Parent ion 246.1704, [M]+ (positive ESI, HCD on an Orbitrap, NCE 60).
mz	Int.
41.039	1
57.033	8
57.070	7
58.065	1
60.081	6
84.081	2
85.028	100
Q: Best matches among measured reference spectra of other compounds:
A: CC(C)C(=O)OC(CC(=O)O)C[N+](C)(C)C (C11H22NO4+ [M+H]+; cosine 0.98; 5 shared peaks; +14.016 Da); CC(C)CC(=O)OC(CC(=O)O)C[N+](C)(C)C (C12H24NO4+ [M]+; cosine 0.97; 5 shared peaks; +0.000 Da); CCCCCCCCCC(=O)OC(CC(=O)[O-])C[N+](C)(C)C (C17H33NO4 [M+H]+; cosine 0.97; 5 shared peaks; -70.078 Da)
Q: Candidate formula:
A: C12H24NO4+
Q: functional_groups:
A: carboxylic acid, ester, quaternary ammonium
Q: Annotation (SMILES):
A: CCCCC(=O)OC(CC(=O)O)C[N+](C)(C)C
Q: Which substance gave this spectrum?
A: Valerylcarnitine
